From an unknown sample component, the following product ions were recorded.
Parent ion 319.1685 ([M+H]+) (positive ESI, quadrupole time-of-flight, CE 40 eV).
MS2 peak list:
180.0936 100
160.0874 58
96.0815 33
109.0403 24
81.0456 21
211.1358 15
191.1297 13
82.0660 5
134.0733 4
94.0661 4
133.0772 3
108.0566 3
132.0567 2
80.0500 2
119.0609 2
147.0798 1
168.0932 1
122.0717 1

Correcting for [M+H]+, the parent compound comes out at 319.1685 - 1.0073 = 318.1612 Da.
Elemental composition C15H19FN6O (+2.5 ppm, RDBE 9), picked from 33 formulas within 10 ppm.
MS2 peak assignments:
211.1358 C10H16FN4+, loss of C5H4N2O
180.0936 C9H11FN3+, loss of C6H9N3O
160.0874 C9H10N3+, loss of C6H10FN3O
109.0403 C5H5N2O+, loss of C10H15FN4
96.0815 C6H10N+, loss of C9H10FN5O
Bond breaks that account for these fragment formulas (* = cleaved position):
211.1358 *N(C)CC1CC(F)CN1c1ccncn1
180.0936 *CC1CC(F)CN1c1ccncn1
160.0874 *CC1CC(*)CN1c1ccncn1
109.0403 *C(=O)Cc1ccn[nH]1
Conclusion: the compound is CN(CC1CC(F)CN1c1ccncn1)C(=O)Cc1ccn[nH]1, formula C15H19FN6O.
